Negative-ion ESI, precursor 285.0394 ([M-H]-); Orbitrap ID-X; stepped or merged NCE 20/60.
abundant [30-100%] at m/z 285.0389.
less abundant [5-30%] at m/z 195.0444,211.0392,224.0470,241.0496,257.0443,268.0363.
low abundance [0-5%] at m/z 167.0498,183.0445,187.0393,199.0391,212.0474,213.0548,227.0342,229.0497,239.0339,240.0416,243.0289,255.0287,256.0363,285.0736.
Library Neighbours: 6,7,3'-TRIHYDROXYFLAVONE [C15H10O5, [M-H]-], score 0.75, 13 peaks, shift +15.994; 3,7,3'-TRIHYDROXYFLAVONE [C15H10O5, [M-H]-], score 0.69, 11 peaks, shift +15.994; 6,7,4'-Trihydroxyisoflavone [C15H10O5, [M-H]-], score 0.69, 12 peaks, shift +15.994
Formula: C15H10O6
Class: Anthracenes / Anthraquinones
Smiles: O=C1c2cc(O)cc(O)c2C(=O)c2c(O)cc(CO)cc21
Name: Citreorosein
Reported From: Hamigera avellanea, Rumex nepalensis, Rumex cristatus, Rumex acetosella and 2 more
